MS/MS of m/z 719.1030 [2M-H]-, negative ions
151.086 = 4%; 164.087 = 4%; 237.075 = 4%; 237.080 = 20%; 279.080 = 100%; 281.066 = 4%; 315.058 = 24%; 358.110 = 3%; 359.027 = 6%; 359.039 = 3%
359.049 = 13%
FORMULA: C14H17ClN2O5S
FRAGMENTS: 315.058 C13H16ClN2O3S-
SMILES: c1cc(Cl)c(C(=O)O)cc1NC(=O)C1CCN(S(C)(=O)=O)CC1
INSTRUMENT: Bruker timsTOF Pro 2
COLLISION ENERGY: 60 eV
CCS: 257.8
